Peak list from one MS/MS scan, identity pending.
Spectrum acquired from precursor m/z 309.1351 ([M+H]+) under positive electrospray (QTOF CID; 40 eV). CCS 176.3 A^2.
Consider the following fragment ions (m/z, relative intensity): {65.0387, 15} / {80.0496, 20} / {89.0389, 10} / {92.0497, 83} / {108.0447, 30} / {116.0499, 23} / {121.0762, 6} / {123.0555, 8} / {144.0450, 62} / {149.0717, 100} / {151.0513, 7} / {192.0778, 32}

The [M+H]+ assignment implies a neutral mass of 309.1351 - 1.0073 = 308.1278 Da.
Mass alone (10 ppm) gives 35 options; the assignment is C17H16N4O2, error +1.6 ppm, RDBE 12.
Key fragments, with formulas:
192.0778 C9H10N3O2+, loss of C8H7N
149.0717 C8H9N2O+, loss of C9H8N2O
144.0450 C9H6NO+, loss of C8H11N3O
123.0555 C6H7N2O+, loss of C11H10N2O
121.0762 C7H9N2+, loss of C10H8N2O2
116.0499 C8H6N+, loss of C9H11N3O2
108.0447 C6H6NO+, loss of C11H11N3O
Each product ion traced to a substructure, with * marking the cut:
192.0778 *C(=O)N1CCc2c(ncn(C)c2=O)C1
149.0717 *CCc1c(C*)ncn(C)c1=O
144.0450 *C(=O)c1cc2ccccc2[nH]1
116.0499 *c1cc2ccccc2[nH]1
Conclusion: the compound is Cn1cnc2c(c1=O)CCN(C(=O)c1cc3ccccc3[nH]1)C2, formula C17H16N4O2.
